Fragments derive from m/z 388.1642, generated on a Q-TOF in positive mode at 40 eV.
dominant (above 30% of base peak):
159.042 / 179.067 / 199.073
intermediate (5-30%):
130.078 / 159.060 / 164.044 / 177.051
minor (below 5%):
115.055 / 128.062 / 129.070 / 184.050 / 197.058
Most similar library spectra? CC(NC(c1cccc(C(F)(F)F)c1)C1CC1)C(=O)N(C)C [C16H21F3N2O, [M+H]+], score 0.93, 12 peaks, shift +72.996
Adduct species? [M+H]+
Deduce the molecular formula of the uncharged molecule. C21H20F3N3O
Structural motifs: secondary amine, benzene ring, trifluoromethyl
Structure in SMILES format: FC(F)(F)c1cccc(C(NCc2nc(Cc3ccccc3)no2)C2CC2)c1
